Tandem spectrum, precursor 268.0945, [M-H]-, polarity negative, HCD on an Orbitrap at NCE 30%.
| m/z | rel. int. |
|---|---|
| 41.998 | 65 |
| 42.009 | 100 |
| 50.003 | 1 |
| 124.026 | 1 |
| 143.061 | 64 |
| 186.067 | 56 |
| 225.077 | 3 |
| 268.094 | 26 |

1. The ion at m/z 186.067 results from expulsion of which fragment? C2H2N4
2. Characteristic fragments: 41.998 = cyanate
3. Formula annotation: C12H11N7O
4. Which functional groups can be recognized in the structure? amide; benzene ring; pyrazole
5. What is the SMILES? n1(-c2ccccc2)ccc(C(=O)NCc2nn[nH]n2)n1
